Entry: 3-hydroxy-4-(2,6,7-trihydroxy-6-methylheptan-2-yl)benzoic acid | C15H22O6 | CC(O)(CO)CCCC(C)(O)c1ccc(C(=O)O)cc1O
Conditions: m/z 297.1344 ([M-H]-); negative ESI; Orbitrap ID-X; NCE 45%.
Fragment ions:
73.029 2 C3H5O2-
93.034 100 C6H5O-
135.045 4 C8H7O2-
137.024 42 C7H5O3-
161.097 12 C11H13O-
179.035 8 C9H7O4-
189.055 3 C11H9O3-
205.086 5 C12H13O3-
